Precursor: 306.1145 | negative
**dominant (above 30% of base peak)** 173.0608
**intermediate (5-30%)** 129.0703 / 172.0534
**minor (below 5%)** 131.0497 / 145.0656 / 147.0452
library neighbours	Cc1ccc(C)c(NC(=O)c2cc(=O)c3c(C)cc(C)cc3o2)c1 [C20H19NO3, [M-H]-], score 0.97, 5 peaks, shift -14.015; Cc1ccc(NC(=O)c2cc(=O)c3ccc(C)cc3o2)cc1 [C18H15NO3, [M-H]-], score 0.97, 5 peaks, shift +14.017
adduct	[M-H]-
formula	C19H17NO3
fragments	173.0608 C11H9O2-, 172.0534 C11H8O2-, 129.0703 C10H9-
name	5,7-dimethyl-N-(3-methylphenyl)-4-oxo-4H-chromene-2-carboxamide
smiles	c1c(C)cc(C)c2c(=O)cc(C(=O)Nc3cccc(C)c3)oc12
instrument	Bruker timsTOF Pro 2
collision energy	40 eV
ccs	181.5
